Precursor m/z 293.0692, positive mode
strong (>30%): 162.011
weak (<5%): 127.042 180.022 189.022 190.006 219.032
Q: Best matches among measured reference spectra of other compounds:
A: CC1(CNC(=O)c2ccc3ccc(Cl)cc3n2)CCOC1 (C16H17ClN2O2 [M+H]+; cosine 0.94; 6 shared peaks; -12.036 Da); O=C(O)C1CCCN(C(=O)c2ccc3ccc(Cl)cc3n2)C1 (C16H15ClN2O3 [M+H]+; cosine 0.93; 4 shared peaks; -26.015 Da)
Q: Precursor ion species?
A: [M+H]+
Q: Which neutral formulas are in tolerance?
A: C14H13ClN2O3 (+1.6 ppm), C10H14FN2O5P (-1.8 ppm), C12H9F5N2O (-5.4 ppm), C10H19Cl2FO4 (-8.6 ppm); 63 CHNOPSFCl formulas within 10 ppm
Q: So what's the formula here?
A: C14H13ClN2O3
Q: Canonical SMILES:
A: CC(CNC(=O)c1ccc2ccc(Cl)cc2n1)C(=O)O
Q: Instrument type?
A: Bruker timsTOF Pro 2
Q: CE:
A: 40 eV
Q: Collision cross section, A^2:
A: 166.7
